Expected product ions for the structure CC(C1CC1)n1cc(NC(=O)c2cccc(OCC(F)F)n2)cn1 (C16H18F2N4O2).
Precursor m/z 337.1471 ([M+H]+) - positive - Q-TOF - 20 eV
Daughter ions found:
tall (above 30% of base peak) | 269.085
medium (5-30%) | 186.037	251.075	337.148
short (below 5%) | 158.042	319.138
